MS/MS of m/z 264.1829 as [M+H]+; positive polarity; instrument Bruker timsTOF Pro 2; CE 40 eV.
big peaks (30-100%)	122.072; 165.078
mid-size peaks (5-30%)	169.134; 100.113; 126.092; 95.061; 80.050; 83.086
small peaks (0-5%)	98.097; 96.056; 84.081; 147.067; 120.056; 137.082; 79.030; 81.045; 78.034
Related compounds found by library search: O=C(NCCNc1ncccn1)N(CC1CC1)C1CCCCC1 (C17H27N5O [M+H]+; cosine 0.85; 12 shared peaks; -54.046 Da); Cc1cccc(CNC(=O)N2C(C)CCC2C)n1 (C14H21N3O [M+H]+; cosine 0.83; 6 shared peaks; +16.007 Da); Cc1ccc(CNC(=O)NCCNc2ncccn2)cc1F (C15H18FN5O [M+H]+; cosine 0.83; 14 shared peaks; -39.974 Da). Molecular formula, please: C13H21N5O. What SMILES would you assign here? C1C(C)CCCN1C(=O)NCCNc1ncccn1.
